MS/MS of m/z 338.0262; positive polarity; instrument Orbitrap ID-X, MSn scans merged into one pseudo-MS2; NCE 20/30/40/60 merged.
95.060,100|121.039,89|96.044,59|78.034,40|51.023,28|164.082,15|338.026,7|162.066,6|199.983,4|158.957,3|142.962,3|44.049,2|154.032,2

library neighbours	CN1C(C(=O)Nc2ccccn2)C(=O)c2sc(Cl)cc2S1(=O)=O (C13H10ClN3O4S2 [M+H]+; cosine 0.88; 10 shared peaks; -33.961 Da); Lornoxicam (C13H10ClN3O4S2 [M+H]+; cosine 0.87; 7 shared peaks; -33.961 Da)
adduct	[M+H]+
formula	C13H11N3O4S2
class	Amino acids, peptides, and analogues
smiles	CN1C(C(=O)Nc2ccccn2)=C(O)c2sccc2S1(=O)=O
name	tenoxicam
